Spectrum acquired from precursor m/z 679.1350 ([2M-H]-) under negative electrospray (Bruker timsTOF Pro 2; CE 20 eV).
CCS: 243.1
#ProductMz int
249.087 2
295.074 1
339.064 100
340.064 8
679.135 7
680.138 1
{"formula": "C12H15F3N2O4S"}
